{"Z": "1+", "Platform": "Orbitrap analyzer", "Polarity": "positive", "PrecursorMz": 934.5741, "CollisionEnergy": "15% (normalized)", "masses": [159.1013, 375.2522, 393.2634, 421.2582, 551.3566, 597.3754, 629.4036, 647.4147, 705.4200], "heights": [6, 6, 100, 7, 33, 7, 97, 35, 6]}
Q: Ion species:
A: [M+NH4]+
Q: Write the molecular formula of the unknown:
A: C47H80O17
Q: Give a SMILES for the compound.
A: COC1CC(OC2CC(C3OC(C)(O)C(C)CC3C)OC2C2(C)CCC(C3(C)CCC4(CC(O)C(C)C(C(C)C5OC(O)(CC(=O)O)C(C)C(OC)C5OC)O4)O3)O2)OC(C)C1OC
Q: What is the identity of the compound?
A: Maduramicin
Q: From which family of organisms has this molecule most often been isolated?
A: Thermomonosporaceae
